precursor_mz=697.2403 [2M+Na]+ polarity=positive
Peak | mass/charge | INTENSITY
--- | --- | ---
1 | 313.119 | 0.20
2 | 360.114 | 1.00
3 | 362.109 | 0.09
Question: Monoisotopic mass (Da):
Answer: 337.1249
Question: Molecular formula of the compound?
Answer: C19H19N3OS
Question: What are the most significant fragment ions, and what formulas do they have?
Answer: 360.114 C19H19N3NaOS+
Question: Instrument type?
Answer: Bruker timsTOF Pro 2
Question: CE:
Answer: 60 eV
Question: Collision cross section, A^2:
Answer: 274.9
